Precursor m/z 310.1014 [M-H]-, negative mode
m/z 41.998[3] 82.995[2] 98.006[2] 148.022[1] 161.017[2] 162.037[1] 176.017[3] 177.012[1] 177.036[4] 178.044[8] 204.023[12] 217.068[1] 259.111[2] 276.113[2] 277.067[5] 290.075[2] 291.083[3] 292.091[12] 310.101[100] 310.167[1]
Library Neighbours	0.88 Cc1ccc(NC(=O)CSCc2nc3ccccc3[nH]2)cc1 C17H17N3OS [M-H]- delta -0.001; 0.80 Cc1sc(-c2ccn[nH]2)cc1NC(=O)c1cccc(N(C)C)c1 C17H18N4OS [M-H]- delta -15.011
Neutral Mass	311.1092
Formula	C17H17N3OS
Precursor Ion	C17H16N3OS-
Smiles	CCc1ccc(C(=O)Nc2cc(-c3ccn[nH]3)sc2C)cc1
Name	4-ETHYL-N-[2-METHYL-5-(1H-PYRAZOL-5-YL)THIOPHEN-3-YL]BENZAMIDE
Instrument	Orbitrap ID-X
Collision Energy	merged NCE 20/45/60
